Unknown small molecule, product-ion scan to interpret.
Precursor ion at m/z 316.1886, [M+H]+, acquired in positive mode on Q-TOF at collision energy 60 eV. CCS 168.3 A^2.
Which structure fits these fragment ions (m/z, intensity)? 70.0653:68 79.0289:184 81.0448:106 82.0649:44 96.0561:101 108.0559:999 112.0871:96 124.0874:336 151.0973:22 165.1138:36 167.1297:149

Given [M+H]+, one obtains M = 316.1886 - 1.0073 = 315.1813 Da.
Taking C15H21N7O from the 21 candidates at 10 ppm (+1.8 ppm error, RDBE 9).
Fragment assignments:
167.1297 C8H15N4+, loss of C7H7N3O
124.0874 C6H10N3+, loss of C9H12N4O
108.0559 C5H6N3+, loss of C10H16N4O
81.0448 C4H5N2+, loss of C11H17N5O
79.0289 C4H3N2+, loss of C11H19N5O
Fragments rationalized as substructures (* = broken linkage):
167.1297 *N1CCn2c(nnc2C(C)C)C1
124.0874 *CCNc1ncccn1
108.0559 *CNc1ncccn1
81.0448 *c1ncccn1
Output: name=1-[3-(propan-2-yl)-5H,6H,7H,8H-[1,2,4]triazolo[4,3-a]pyrazin-7-yl]-3-[(pyrimidin-2-yl)amino]propan-1-one; formula=C15H21N7O; smiles=C1c2nnc(C(C)C)n2CCN1C(=O)CCNc1ncccn1
